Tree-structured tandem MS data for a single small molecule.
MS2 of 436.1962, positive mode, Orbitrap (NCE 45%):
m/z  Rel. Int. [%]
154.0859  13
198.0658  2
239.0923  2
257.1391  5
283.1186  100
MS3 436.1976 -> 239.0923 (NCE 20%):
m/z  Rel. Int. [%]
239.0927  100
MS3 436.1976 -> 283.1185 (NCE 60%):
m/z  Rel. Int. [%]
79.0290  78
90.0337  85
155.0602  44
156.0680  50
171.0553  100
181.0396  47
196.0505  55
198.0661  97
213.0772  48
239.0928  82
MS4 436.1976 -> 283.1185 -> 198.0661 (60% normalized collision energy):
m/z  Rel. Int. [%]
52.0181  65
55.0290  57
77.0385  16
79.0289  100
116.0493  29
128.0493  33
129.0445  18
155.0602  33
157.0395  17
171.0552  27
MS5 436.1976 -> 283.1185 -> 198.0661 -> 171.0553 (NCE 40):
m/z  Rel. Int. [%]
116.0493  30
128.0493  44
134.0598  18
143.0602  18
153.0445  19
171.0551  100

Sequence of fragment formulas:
C23H26N5O4+ -(C10H15NO3)-> C13H11N4O+
C23H26N5O4+ -(C8H11NO2)-> C15H15N4O2+ -(C4H7NO)-> C11H8N3O+ -(CHN)-> C10H7N2O+
{"adduct": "[M+H]+", "formula": "C23H25N5O4", "smiles": "N(C(=O)Nc1cc(OC)cc(OC)c1)c1cccc(-c2ccc(N3CCOCC3)nn2)c1", "name": "3-(3,5-DIMETHOXYPHENYL)-1-{3-[6-(MORPHOLIN-4-YL)PYRIDAZIN-3-YL]PHENYL}UREA"}
